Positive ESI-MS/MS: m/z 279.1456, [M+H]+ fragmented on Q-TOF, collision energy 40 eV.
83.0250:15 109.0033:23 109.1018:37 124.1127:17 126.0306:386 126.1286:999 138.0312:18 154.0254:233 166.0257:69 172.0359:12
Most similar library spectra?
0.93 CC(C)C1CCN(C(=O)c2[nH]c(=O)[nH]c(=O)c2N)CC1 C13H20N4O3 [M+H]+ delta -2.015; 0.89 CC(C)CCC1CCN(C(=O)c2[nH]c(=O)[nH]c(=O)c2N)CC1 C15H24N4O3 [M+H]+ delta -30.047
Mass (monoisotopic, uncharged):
278.1379
MolecularFormula:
C13H18N4O3
Fragment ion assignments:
154.0254 C5H4N3O3+, 126.1286 C8H16N+, 126.0306 C4H4N3O2+
Which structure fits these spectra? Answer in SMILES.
Nc1c(C(=O)N2CC3CCCCC3C2)[nH]c(=O)[nH]c1=O
